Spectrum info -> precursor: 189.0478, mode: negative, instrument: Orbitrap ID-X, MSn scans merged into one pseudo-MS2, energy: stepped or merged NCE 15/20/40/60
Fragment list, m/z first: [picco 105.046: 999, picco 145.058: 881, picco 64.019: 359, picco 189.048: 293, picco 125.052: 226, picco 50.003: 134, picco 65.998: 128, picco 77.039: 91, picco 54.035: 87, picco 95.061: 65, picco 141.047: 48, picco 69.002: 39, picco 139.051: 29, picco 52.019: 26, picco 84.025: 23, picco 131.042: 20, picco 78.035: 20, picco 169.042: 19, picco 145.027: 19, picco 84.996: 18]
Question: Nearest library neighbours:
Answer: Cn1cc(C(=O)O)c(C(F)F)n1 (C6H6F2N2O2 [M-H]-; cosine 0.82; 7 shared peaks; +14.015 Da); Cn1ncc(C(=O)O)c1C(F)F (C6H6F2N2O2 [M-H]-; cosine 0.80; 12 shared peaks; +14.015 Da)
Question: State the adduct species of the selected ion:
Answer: [M-H]-
Question: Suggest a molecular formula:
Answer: C7H8F2N2O2
Question: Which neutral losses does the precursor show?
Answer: CO2 (carbon dioxide) to 145.058
Question: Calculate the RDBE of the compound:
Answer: 4
Question: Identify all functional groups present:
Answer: carboxylic acid, pyrazole
Question: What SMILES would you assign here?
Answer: Cc1nn(C)c(C(F)F)c1C(=O)O
Question: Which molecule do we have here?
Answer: 5-(difluoromethyl)-1,3-dimethyl-1H-pyrazole-4-carboxylic acid
